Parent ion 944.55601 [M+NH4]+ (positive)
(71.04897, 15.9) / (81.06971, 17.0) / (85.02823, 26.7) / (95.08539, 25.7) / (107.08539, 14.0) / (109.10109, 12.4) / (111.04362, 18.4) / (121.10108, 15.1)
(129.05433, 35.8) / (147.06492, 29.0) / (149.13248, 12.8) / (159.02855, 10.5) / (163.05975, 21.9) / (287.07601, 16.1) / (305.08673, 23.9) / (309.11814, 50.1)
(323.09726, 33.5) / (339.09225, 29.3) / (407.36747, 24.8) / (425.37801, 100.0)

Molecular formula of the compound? C48H78O17
Assigned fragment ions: 425.37801 C30H49O+; 323.09726 C12H19O10+; 309.11814 C12H21O9+; 147.06492 C6H11O4+; 129.05433 C6H9O3+
Molecule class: Terpene glycosides
SMILES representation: CC1OC(OC2C(OC3C(OC4CCC5(C)C(CCC6(C)C5CC=C5C7CC(C)(C)CC(O)C7(C)CCC56C)C4(C)C)OC(C(=O)O)C(O)C3O)OC(CO)C(O)C2O)C(O)C(O)C1O
List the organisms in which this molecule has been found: Pueraria montana, Abrus precatorius
MS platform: Orbitrap ID-X, MSn scans merged into one pseudo-MS2
Energy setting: NCE 15/20/40/60 merged
